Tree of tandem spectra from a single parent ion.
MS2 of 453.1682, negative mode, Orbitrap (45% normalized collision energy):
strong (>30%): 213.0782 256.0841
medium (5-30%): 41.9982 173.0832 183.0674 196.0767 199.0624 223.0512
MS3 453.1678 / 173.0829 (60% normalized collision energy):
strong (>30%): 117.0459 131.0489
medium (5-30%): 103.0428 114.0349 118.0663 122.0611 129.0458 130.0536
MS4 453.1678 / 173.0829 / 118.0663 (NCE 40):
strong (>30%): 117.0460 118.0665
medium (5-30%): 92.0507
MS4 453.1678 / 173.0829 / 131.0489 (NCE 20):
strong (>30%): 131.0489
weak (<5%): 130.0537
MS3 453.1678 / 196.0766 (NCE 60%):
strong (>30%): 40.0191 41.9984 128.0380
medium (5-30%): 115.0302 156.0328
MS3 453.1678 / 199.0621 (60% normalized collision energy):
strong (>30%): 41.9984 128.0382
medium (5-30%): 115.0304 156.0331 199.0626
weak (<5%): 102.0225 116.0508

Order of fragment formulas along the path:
C25H21N6O3-, minus C16H12N2O3 gives C9H9N4-, minus CHN3 gives C8H8N-
C25H21N6O3-, minus C16H12N2O3 gives C9H9N4-, minus C2H4N gives C7H5N3-
C25H21N6O3-, minus C12H11N5O2 gives C13H10NO-
C25H21N6O3-, minus C15H14N2O2 gives C10H7N4O-
ADDUCT: [M-H]-
FORMULA: C25H22N6O3
SMILES: C1(C)(c2ccc3ccccc3c2)NC(=O)N(CC(=O)Nc2ccc(-c3n[nH]c(C)n3)cc2)C1=O
